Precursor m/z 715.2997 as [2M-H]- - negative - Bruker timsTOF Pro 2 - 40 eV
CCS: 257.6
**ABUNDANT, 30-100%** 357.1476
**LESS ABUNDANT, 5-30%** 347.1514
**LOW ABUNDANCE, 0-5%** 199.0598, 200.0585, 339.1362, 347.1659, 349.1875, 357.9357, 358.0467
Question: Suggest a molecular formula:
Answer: C20H18N6O
Question: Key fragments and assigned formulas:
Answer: 357.1476 C20H17N6O-
Question: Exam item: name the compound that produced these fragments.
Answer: 3-methyl-N-[2-(4-methyl-1H-imidazol-2-yl)phenyl]-4-(1H-1,2,4-triazol-1-yl)benzamide
Question: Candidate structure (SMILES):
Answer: Cc1c[nH]c(-c2ccccc2NC(=O)c2ccc(-n3cncn3)c(C)c2)n1
